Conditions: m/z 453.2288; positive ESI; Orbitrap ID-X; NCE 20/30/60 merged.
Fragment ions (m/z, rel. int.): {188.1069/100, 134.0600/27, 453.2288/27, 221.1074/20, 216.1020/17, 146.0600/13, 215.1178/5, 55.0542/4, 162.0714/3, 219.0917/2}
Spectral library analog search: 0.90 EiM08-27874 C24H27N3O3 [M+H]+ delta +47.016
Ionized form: [M+H]+
Which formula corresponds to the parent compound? C28H28N4O2
Note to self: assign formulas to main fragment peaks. 221.1074 C15H13N2+, 216.1020 C13H14NO2+, 188.1069 C12H14NO+, 146.0600 C9H8NO+, 134.0600 C8H8NO+
Tentative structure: CC(C)C(C(=O)NC(Cc1ccccc1)c1nc2ccccc2[nH]1)N1Cc2ccccc2C1=O
